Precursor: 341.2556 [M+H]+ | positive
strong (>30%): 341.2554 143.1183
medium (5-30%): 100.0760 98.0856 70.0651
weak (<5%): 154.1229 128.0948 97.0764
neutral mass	340.2474
formula	C17H32N4O3
name	2-[4-(2-hydroxyethyl)piperazin-1-yl]-N-[3-(2-oxoazepan-1-yl)propyl]acetamide
smiles	O=C(CN1CCN(CCO)CC1)NCCCN1CCCCCC1=O
instrument	Bruker timsTOF Pro 2
collision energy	stepped 20/40/60 eV
ccs	181.2
